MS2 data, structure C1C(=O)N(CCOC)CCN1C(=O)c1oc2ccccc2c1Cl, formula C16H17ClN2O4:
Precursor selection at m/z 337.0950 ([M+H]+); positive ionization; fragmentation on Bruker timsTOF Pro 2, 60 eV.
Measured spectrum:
strong (>30%): 122.9999 178.9897
medium (5-30%): 125.0712
weak (<5%): 70.0656 95.0609 97.0763 134.9999 165.0104
